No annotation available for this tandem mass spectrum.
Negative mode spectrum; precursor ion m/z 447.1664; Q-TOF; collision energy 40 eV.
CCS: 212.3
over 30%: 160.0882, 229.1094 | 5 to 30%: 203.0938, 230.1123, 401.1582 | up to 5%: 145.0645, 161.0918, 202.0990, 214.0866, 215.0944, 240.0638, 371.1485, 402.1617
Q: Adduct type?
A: [M+HCOO]-
Q: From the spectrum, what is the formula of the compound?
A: C21H21F3N4O
Q: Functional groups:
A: amide; benzene ring; pyridine; pyrazole; trifluoromethyl
Q: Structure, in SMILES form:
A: c1cc(C2CC(NC(=O)c3cc4c(C)nn(C)c4nc3C)C2)ccc1C(F)(F)F
